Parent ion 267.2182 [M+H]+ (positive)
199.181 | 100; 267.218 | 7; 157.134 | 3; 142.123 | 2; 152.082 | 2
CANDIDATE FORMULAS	C14H26N4O (+1.0 ppm), C11H27FN4O2 (-3.3 ppm), C7H23FN10 (+6.8 ppm)
FORMULA	C14H26N4O
FRAGMENTS	199.181 C11H23N2O+
GROUPS	urea, imidazole
SMILES	C(C(C)C)N(C(=O)NCCCn1ccnc1)C(C)C
INSTRUMENT	Bruker timsTOF Pro 2
COLLISION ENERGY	20 eV
CCS	169.5
